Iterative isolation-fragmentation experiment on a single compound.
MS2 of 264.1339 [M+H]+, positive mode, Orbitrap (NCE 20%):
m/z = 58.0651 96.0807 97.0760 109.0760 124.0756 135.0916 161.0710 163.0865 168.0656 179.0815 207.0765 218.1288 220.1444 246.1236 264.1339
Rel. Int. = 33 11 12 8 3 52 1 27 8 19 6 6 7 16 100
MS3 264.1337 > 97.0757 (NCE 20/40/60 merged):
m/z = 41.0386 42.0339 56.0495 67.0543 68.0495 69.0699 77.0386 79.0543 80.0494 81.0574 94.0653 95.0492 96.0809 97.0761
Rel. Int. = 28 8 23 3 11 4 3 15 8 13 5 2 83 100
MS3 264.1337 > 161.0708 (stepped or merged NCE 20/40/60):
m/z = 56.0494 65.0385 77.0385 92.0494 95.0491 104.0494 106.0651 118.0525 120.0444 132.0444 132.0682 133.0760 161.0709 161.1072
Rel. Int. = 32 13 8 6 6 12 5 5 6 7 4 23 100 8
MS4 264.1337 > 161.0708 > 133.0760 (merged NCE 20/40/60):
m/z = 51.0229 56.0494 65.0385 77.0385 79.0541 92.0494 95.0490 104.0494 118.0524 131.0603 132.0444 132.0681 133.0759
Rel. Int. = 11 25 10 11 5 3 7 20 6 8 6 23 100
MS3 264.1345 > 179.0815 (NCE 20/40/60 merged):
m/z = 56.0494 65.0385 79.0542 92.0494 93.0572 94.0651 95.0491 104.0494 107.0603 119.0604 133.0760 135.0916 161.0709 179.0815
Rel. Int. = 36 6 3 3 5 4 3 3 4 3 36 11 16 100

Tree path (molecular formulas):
C13H18N3O3+ -(C8H9NO3)-> C5H9N2+
C13H18N3O3+ -(C4H9NO2)-> C9H9N2O+ -(CO)-> C8H9N2+
C13H18N3O3+ -(C4H7NO)-> C9H11N2O2+
Question: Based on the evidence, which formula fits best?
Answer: C13H17N3O3
Question: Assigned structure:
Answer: Cc1c(C2C(C(=O)O)CC(=O)N2C2CC2)cnn1C
